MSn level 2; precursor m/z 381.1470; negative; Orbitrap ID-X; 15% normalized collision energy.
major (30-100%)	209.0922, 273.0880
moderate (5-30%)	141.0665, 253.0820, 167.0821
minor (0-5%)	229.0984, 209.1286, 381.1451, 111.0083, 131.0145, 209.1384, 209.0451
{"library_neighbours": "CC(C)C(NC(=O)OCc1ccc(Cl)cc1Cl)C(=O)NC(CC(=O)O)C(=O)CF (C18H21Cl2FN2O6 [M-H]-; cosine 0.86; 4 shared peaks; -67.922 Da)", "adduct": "[M-H]-", "candidate_formulas": "C17H29F2O3PS (-0.1 ppm), C18H23FN2O6 (+0.7 ppm), C14H27F4O5P (+2.8 ppm), C13H24ClFN6O4 (+2.9 ppm), C20H23N4O2P (-4.2 ppm); 52 CHNOPSFCl formulas within 5 ppm", "formula": "C18H23FN2O6", "smiles": "CC(C)C(NC(=O)OCc1ccccc1)C(=O)NC(CC(=O)O)C(=O)CF"}
